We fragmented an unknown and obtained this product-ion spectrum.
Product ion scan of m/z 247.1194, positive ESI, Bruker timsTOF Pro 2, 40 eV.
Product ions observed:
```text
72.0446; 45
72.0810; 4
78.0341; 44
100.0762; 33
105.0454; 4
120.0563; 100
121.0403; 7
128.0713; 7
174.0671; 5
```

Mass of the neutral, [M+H]+ basis: 247.1194 - 1.0073 = 246.1121 Da
Q: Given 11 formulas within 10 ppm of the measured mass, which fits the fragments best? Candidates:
C12H14N4O2 +1.8 ppm, 100%
C9H15FN4O3 -2.8 ppm, 100%
C10H19N2O3P -4.9 ppm, 95%
C11H19ClN2O2 -5.6 ppm, 78%
C7H14F4N4O +7.1 ppm, 77%
Parsimony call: C12H14N4O2 (+1.8 ppm, RDBE 8) beats C9H15FN4O3, which covers the fragments equally but needs more heteroatom kinds.
Given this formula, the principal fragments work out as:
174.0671 C9H8N3O+, loss of C3H7NO
120.0563 C6H6N3+, loss of C6H9NO2
100.0762 C5H10NO+, loss of C7H5N3O
78.0341 C5H4N+, loss of C7H11N3O2
72.0446 C3H6NO+, loss of C9H9N3O
Substructures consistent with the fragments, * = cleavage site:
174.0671 *CCc1nc(-c2ccccn2)no1
100.0762 *CCC(=O)N(C)C
78.0341 *c1ccccn1
72.0446 *C(=O)N(C)C
Record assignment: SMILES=CN(C)C(=O)CCc1nc(-c2ccccn2)no1; formula=C12H14N4O2
